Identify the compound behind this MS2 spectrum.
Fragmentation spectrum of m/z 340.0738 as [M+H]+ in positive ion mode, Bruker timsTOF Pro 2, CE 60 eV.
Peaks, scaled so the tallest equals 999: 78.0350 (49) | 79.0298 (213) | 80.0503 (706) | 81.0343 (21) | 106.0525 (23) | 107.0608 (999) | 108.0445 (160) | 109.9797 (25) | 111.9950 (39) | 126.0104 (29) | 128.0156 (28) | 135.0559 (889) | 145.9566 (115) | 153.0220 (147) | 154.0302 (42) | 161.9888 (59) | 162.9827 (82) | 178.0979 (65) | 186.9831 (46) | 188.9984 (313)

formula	C14H15Cl2N5O
smiles	CCc1ncncc1C(=O)NCCNc1ncc(Cl)cc1Cl
